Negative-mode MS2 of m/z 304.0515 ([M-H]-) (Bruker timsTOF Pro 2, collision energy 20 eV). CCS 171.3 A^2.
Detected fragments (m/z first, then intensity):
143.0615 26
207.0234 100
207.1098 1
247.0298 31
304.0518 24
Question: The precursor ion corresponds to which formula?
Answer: C12H10N5O3S-
Question: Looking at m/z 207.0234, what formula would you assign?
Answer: C9H7N2O2S-
Question: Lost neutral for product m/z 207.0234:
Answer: C3H3N3O
Question: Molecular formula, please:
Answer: C12H11N5O3S
Question: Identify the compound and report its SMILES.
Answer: n1c(NS(=O)(=O)c2cnn(-c3ccccc3)c2)noc1C
